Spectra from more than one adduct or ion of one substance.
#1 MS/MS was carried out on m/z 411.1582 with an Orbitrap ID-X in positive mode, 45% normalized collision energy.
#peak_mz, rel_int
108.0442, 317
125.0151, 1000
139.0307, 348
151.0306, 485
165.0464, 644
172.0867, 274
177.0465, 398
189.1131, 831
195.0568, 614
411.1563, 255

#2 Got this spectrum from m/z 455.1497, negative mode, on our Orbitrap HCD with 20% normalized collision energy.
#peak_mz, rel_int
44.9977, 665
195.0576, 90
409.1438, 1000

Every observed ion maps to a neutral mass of 410.1509 from 411.1582 as [M+H]+, 410.1515 from 455.1497 as [M+HCOO]-.
- Formula: C22H23ClN4O2
- Product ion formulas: from the [M+H]+ precursor, 195.0568 C11H12ClO+; 189.1131 C10H13N4+; 165.0464 C10H10Cl+; 151.0306 C9H8Cl+; 125.0151 C7H6Cl+
- Connectivity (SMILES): Cc1nccn1-c1ncccc1CNC(=O)C1(c2ccccc2Cl)CCOCC1
